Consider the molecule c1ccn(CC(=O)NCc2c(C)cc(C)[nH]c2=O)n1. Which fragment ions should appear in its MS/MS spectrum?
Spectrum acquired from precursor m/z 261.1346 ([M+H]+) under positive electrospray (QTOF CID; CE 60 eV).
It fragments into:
93.0576 100 C6H7N+
108.0810 77 C7H10N+
136.0758 36 C8H10NO+
107.0730 21 C7H9N+
92.0499 20 C6H6N+
77.0390 14
106.0658 13 C7H8N+
91.0548 13
80.0496 12 C5H6N+
79.0540 9
81.0698 5
67.0421 5
